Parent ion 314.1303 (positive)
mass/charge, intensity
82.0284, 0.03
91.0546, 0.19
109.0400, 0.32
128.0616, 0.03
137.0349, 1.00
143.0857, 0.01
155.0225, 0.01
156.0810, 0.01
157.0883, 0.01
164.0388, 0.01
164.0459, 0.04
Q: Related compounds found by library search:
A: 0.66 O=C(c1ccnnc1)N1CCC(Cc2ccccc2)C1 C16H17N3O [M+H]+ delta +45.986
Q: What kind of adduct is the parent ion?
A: [M+H-H2O]+
Q: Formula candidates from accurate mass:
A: C17H18FN3O3 (+1.1 ppm), C10H26N3O5PS (+1.5 ppm), C13H27Cl2NO4 (+5.7 ppm), C15H17F4N3O (+8.5 ppm); 55 CHNOPSFCl formulas within 10 ppm
Q: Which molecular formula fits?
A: C17H18FN3O3
Q: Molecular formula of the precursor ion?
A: C17H17FN3O2+
Q: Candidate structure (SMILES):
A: Cn1ncc(C(=O)O)c1C(=O)N1CC(F)C(Cc2ccccc2)C1
Q: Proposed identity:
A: rac-5-[(3R,4R)-3-benzyl-4-fluoropyrrolidine-1-carbonyl]-1-methyl-1H-pyrazole-4-carboxylic acid
Q: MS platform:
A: Bruker timsTOF Pro 2
Q: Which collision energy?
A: 40 eV
Q: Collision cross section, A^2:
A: 171.2
